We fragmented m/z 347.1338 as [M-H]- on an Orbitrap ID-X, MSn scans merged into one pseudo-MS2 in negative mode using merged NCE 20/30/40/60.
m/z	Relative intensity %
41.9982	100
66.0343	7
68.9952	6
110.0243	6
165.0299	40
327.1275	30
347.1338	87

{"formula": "C14H19F3N4O3", "precursor_ion": "C14H18F3N4O3-", "smiles": "CC1CN(C(=O)NCc2ccc(C(N)=O)o2)CCN1CC(F)(F)F"}
